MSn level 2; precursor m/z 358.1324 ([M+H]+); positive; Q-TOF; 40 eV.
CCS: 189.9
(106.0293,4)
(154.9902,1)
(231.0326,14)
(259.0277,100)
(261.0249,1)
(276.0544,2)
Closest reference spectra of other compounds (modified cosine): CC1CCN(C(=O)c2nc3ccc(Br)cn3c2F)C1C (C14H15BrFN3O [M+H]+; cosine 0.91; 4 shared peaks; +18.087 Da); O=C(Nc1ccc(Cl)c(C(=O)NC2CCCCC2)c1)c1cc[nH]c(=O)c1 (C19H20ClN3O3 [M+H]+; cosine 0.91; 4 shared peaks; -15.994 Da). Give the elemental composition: C19H20ClN3O2. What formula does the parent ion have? C19H21ClN3O2+. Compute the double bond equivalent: 11. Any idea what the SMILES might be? c1cc(C(=O)Nc2ccc(Cl)c(C(=O)NC3CCCCC3)c2)ccn1.
